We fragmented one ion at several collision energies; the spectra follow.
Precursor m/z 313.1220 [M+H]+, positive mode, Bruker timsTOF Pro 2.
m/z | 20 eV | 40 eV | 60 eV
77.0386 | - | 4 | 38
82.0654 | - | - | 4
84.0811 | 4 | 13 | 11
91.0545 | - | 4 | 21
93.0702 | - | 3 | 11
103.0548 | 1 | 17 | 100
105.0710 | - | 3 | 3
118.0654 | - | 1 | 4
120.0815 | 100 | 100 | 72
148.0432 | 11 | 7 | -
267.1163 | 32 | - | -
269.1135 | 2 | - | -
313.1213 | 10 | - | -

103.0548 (C8H7+) becomes the base peak at high energy, while 120.0815 (C8H10N+) holds that role at low energy.
{"formula": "C14H20N2O4S", "smiles": "CC1CCCN1S(=O)(=O)NC(Cc1ccccc1)C(=O)O"}
